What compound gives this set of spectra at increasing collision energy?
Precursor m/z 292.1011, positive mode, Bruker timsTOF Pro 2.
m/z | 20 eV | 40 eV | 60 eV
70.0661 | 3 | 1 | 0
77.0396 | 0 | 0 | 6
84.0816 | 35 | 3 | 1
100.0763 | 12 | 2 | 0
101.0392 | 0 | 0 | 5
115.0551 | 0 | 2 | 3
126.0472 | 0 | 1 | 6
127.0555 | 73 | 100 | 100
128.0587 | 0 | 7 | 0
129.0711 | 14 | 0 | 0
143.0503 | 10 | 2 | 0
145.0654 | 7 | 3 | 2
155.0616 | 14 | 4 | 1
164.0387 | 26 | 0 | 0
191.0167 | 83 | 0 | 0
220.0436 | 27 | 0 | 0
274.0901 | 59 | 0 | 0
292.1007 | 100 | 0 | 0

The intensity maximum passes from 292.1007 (C15H18NO3S+) at low energy to 127.0555 (C10H7+) at high energy.
1. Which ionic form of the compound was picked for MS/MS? [M+H]+
2. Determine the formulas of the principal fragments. 274.0901 C15H16NO2S+; 220.0436 C11H10NO2S+; 191.0167 C10H7O2S+; 164.0387 C5H10NO3S+; 129.0711 C10H9+; 127.0555 C10H7+; 100.0763 C5H10NO+; 84.0816 C5H10N+
3. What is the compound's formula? C15H17NO3S
4. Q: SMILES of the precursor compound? O=S(=O)(c1cccc2ccccc12)N1CCCC1CO
5. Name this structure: [1-(naphthalene-1-sulfonyl)pyrrolidin-2-yl]methanol
